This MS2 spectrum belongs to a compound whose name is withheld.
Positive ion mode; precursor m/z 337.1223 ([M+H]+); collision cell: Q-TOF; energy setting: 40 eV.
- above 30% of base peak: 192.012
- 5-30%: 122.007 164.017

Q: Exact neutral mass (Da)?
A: 336.1144
Q: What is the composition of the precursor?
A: C16H21N2O4S+
Q: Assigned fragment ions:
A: 192.012 C9H6NO2S+, 164.017 C8H6NOS+, 122.007 C6H4NS+
Q: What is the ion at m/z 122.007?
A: C6H4NS+
Q: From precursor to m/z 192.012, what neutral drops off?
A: C7H15NO2
Q: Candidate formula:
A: C16H20N2O4S
Q: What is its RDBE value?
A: 8
Q: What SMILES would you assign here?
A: CC(C)CC(CNC(=O)c1ccc2c(c1)NC(=O)CS2)C(=O)O
